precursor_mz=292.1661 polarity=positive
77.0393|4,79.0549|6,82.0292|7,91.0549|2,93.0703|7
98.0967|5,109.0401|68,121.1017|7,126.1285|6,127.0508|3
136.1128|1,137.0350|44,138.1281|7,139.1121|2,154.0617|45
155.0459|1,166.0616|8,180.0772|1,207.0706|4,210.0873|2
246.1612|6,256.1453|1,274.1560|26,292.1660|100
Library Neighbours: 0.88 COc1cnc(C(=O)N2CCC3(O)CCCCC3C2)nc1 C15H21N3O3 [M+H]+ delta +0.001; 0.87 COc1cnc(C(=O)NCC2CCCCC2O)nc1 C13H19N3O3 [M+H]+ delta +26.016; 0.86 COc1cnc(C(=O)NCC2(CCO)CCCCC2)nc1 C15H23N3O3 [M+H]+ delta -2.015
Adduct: [M+H]+
Formula: C15H21N3O3
Fragments: 274.1560 C15H20N3O2+; 166.0616 C7H8N3O2+; 154.0617 C6H8N3O2+; 137.0350 C6H5N2O2+; 109.0401 C5H5N2O+
Smiles: COc1cnc(C(=O)N2CCC(O)C3CCCCC32)nc1
Instrument: Bruker timsTOF Pro 2
Collision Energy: stepped 20/40/60 eV
Ccs: 164.4
